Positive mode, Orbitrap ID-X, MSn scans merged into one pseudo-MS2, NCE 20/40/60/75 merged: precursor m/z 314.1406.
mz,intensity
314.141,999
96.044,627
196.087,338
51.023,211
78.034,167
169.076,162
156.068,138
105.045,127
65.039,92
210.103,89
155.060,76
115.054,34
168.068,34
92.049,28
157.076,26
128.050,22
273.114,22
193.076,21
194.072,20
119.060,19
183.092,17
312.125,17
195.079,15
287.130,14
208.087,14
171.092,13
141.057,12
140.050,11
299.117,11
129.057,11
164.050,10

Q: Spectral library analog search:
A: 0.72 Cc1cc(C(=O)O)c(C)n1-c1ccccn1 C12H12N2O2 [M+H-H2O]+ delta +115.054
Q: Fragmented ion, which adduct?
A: [M+H]+
Q: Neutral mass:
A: 313.1327
Q: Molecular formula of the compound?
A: C19H15N5
Q: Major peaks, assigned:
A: 196.087 C12H10N3+, 168.068 C11H8N2+, 78.034 C5H4N+
Q: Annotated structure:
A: c1ccc(-c2nc3c(c(-n4ccc5cnccc54)n2)CCC3)nc1
